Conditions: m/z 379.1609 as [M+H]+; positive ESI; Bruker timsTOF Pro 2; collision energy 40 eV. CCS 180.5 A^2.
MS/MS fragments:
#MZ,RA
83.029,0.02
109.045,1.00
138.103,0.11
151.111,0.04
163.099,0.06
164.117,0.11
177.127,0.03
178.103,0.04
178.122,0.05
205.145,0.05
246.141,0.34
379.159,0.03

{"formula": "C18H23FN4O2S", "diagnostic_ions": "109.045 = fluorobenzyl", "smiles": "O=S(=O)(Cc1ccc(F)cc1)N1CCCC1c1nnc2n1CCCCC2"}
